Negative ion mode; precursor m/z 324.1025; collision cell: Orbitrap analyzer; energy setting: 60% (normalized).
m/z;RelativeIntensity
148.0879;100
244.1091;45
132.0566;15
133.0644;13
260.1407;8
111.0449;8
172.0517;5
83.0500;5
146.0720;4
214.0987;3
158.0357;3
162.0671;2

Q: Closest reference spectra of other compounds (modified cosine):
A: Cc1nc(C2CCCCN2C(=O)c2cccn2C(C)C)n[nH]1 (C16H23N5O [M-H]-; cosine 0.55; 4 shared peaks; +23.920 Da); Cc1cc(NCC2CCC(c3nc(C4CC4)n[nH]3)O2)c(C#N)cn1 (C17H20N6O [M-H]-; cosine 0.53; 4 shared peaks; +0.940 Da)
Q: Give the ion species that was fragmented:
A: [M-H]-
Q: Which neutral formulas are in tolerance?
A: C14H19N3O4S (+0.5 ppm), C22H15NO2 (-1.5 ppm), C13H21ClFNO5 (+1.7 ppm), C11H17F6NO3 (-4.6 ppm); 28 CHNOPSFCl formulas within 5 ppm
Q: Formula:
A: C14H19N3O4S
Q: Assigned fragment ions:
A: 260.1407 C14H18N3O2-; 244.1091 C13H14N3O2-; 148.0879 C8H10N3-; 146.0720 C8H8N3-; 111.0449 C6H7O2-; 83.0500 C5H7O-
Q: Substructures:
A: amide; aniline nitrogen; sulfonamide; benzene ring
Q: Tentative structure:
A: c12cc(NC(=O)C3CCOCC3)ccc1N(C)S(=O)(=O)N2C
